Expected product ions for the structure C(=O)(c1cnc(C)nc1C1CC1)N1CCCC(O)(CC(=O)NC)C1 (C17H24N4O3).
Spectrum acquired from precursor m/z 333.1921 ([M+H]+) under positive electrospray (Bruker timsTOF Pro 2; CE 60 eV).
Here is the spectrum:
Abundant (> 30 %): m/z 92.050 [C6H6N+], 93.034 [C6H5O+], 106.066 [C7H8N+], 120.045 [C7H6NO+], 132.069 [C8H8N2+], 133.076 [C8H9N2+], 161.071 [C9H9N2O+]
Less abundant (5–30 %): m/z 65.039 [C5H5+]
Collision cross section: 178.7
